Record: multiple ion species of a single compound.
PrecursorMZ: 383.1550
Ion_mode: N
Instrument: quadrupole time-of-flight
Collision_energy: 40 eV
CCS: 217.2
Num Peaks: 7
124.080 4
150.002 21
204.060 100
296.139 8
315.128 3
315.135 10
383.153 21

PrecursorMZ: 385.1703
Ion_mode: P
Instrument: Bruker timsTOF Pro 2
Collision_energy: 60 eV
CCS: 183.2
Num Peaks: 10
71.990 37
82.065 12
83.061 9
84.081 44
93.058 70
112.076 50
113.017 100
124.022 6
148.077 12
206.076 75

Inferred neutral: 384.1623 from 383.1550 as [M-H]-, 384.1630 from 385.1703 as [M+H]+
FORMULA	C20H24N4O2S
FRAGMENTS	from the [M+H]+ precursor, 206.076 C10H12N3S+, 113.017 C4H5N2S+, 112.076 C6H10NO+, 93.058 C6H7N+, 84.081 C5H10N+
SMILES	C1CC1C(=O)N1CCC(C(=O)Nc2ccc(Sc3nccn3C)cc2)CC1
